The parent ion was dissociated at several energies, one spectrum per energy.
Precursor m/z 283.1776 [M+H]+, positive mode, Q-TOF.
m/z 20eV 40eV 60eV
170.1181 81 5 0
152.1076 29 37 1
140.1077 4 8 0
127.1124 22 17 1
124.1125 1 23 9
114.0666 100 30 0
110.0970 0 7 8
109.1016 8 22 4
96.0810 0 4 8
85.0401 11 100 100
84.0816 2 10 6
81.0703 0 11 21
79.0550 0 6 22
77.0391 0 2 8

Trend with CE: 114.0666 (C4H8N3O+) dominant early, 85.0401 (C3H5N2O+) dominant late.
MolecularFormula: C13H22N4O3. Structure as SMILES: Cc1noc(CNC(=O)NCCCC2CCCCO2)n1.
